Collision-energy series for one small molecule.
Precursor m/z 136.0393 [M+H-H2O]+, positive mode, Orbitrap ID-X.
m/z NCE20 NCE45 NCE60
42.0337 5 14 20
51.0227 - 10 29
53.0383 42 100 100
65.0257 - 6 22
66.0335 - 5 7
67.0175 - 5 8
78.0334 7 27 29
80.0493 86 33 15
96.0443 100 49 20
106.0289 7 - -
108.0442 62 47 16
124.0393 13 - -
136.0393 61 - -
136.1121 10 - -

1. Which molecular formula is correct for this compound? C7H7NO3
2. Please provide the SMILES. Cn1cccc(C(=O)O)c1=O
